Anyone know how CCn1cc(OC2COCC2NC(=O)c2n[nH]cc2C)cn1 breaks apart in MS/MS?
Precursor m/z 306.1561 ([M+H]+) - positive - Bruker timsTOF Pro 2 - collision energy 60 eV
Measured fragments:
m_z = np.array([81.0454, 85.0401, 97.0405, 108.0564, 109.0403, 113.0718])
RelativeIntensity = np.array([5, 2, 4, 7, 100, 5])
annotation = ["C4H5N2+", "C3H5N2O+", "C4H5N2O+", "C5H6N3+", "C5H5N2O+", "C5H9N2O+"]
